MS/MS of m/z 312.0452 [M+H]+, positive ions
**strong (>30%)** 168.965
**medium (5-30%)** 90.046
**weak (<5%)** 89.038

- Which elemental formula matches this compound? C11H14BrN5O
- Rings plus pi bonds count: 7
- Groups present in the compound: alcohol, secondary amine, benzene ring, aryl bromide
- Structure, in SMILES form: Cn1nnc(C(O)CNCc2ccc(Br)cc2)n1
- Which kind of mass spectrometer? Orbitrap ID-X
- CE: NCE 60%
